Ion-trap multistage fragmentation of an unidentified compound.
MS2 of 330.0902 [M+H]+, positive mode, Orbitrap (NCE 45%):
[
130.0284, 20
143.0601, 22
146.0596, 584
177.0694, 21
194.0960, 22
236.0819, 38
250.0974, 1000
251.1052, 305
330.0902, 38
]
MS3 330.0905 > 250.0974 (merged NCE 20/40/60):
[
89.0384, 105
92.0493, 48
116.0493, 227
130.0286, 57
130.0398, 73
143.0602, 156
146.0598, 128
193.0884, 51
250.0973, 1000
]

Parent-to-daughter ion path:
C16H16N3O3S+ -(CH4O2S)-> C15H12N3O+
{"formula": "C16H15N3O3S", "smiles": "Cc1nn(-c2ccc(NS(C)(=O)=O)cc2)c(=O)c2ccccc12"}
